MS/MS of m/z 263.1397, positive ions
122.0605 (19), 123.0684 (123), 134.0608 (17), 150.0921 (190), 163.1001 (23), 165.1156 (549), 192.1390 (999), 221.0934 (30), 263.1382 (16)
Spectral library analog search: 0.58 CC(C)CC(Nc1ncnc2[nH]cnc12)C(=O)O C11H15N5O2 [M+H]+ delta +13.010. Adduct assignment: [M+H-NH3]+. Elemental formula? C14H21N3O3. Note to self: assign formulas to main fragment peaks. 192.1390 C12H18NO+; 165.1156 C10H15NO+; 150.0921 C9H12NO+. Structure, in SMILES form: C(N)(=O)NC(=O)C(C)Nc1ccc(C)cc1OCCC. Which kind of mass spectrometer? Bruker timsTOF Pro 2. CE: 20 eV. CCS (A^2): 161.4.
